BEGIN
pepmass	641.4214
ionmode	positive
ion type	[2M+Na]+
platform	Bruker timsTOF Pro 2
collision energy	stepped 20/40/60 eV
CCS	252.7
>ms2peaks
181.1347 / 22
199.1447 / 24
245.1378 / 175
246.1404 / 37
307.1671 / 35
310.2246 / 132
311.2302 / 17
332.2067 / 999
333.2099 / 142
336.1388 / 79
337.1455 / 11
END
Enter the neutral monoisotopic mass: 309.2165
What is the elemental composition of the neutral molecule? C15H27N5O2
Determine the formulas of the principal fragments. 332.2067 C15H27N5NaO2+; 245.1378 C11H18N4NaO+
Inferred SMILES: CC(C)n1ncnc1CN1CCCC(O)(CC(=O)N(C)C)C1
